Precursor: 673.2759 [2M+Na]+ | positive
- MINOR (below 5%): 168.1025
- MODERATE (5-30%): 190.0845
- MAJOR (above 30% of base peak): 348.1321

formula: C18H19N3O3
fragments: 348.1321 C18H19N3NaO3+
smiles: O=C1CCCCCCN1Cc1nc(-c2cc3ccccc3o2)no1
instrument: Bruker timsTOF Pro 2
collision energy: 40 eV
ccs: 244.2
